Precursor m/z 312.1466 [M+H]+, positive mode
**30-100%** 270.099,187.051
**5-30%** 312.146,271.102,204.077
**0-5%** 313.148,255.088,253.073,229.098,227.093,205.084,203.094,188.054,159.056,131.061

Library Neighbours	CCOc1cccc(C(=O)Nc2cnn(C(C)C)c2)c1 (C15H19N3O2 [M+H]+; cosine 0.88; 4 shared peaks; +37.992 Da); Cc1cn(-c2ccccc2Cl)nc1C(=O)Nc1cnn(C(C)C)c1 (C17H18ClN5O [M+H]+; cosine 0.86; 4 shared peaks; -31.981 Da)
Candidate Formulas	C10H23Cl2N7 (+0.4 ppm), C16H17N5O2 (+3.5 ppm), C13H27ClNO3P (-7.7 ppm); 28 CHNOPSFCl formulas within 10 ppm
Formula	C16H17N5O2
Fragments	270.099 C13H12N5O2+; 229.098 C13H13N2O2+; 204.077 C10H10N3O2+; 187.051 C10H7N2O2+
Neutral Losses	C3H6 (propene) to 270.099
Groups	amide; pyridine; pyrazole
Smiles	CC(C)c1noc2nc(C3CC3)cc(C(=O)Nc3cc[nH]n3)c12
Name	6-cyclopropyl-3-(propan-2-yl)-N-(1H-pyrazol-3-yl)-[1,2]oxazolo[5,4-b]pyridine-4-carboxamide
Instrument	Bruker timsTOF Pro 2
Collision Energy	20 eV
Ccs	172.7
